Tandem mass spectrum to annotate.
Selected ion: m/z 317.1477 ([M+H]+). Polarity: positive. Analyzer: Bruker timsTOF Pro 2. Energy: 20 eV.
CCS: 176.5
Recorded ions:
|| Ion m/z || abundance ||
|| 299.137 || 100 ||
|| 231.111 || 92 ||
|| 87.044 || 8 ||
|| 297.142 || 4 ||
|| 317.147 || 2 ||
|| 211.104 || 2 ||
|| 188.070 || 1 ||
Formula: C15H19F3N2O2
Smiles: C1CN(c2ccc(C(F)(F)F)cc2)CCN1C(=O)CCCO
Name: 4-hydroxy-1-{4-[4-(trifluoromethyl)phenyl]piperazin-1-yl}butan-1-one
